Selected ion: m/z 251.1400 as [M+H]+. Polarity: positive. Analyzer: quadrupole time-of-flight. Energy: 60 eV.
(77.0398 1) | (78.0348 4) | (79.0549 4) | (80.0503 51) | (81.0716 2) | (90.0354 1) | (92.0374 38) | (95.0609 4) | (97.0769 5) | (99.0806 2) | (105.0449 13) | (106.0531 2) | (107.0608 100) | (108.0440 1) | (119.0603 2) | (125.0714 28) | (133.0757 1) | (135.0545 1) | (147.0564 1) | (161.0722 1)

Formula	C13H18N2O3
Fragments	125.0714 C6H9N2O+, 107.0608 C6H7N2+, 105.0449 C6H5N2+, 92.0374 C5H4N2+, 80.0503 C5H6N+
Smiles	Cc1ccc(NC(=O)C2CCCOC2C)c(O)n1
